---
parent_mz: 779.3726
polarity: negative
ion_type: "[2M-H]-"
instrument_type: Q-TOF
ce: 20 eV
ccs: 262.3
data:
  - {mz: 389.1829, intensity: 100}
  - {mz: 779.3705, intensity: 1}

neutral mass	390.1903
formula	C19H26N4O5
